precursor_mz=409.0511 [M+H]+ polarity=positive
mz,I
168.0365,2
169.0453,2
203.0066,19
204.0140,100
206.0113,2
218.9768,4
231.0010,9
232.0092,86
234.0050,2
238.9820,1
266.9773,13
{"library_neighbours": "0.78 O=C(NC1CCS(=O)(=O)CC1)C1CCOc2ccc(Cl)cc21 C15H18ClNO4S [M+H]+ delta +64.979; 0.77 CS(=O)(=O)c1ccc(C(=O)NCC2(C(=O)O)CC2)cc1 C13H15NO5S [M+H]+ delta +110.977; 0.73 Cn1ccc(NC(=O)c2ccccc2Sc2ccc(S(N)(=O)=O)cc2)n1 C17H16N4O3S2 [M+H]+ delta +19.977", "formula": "C19H15Cl2FN2O3", "fragments": "266.9773 C13H6Cl2FO+; 204.0140 C12H6ClF+; 203.0066 C12H5ClF+", "smiles": "O=C(NCCN1C(=O)CCC1=O)c1ccc(F)cc1-c1ccc(Cl)c(Cl)c1", "instrument": "Bruker timsTOF Pro 2", "collision_energy": "60 eV", "ccs": "192.0"}
